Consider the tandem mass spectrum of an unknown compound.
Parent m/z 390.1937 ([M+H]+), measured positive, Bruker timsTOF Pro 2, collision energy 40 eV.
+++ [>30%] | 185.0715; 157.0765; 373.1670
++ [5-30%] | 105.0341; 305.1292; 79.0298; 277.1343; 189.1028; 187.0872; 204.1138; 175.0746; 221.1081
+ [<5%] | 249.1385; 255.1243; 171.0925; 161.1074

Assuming [M+H]+, subtracting the adduct gives 390.1937 - 1.0073 = 389.1864 Da for the neutral.
78 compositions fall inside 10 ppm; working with C22H23N5O2 (+3.2 ppm; RDBE 14).
Major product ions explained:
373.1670 C22H21N4O2+, loss of ammonia (H3N)
305.1292 C19H17N2O2+, loss of C3H7N3
185.0715 C11H9N2O+, loss of C11H15N3O
157.0765 C10H9N2+, loss of C12H15N3O2
105.0341 C7H5O+, loss of C15H19N5O; benzoyl
Candidate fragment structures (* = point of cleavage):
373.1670 *C(=O)c1ccc(N2CCCC2)c(NC(=O)c2ccc(Cn3cccn3)cc2)c1
305.1292 *Cc1ccc(C(=O)Nc2cc(C(*)=O)ccc2N2CCCC2)cc1
185.0715 *C(=O)c1ccc(Cn2cccn2)cc1
157.0765 *c1ccc(Cn2cccn2)cc1
What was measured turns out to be c1(N2CCCC2)ccc(C(N)=O)cc1NC(=O)c1ccc(Cn2cccn2)cc1, i.e. C22H23N5O2.
